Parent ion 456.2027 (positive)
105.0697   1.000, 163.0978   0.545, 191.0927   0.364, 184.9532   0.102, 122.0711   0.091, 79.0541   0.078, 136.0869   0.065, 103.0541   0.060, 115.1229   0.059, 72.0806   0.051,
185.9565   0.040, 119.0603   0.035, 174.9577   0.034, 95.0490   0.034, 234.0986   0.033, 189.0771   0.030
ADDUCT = [M+H]+
FORMULA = C26H25N5O3
GROUPS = ketone; benzene ring; imidazole; pyrimidine
SMILES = Cc1c(C)n2c3c(=O)n(CC(=O)c4ccccc4)c(=O)n(C)c3nc2n1C(C)c1ccccc1
INSTRUMENT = Orbitrap ID-X
COLLISION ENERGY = NCE 60
